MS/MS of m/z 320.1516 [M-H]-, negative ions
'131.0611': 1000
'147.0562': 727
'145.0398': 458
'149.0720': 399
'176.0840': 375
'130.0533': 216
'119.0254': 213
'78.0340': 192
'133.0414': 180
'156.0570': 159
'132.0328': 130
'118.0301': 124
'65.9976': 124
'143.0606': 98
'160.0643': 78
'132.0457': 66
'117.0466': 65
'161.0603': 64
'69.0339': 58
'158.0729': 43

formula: C18H19N5O
fragments: 147.0562 C8H7N2O-, 145.0398 C8H5N2O-, 131.0611 C8H7N2-
smiles: CCc1nn(CCc2nc3ccccc3[nH]2)c(=O)c(C#N)c1CC
instrument: Bruker timsTOF Pro 2
collision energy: 60 eV
ccs: 181.6
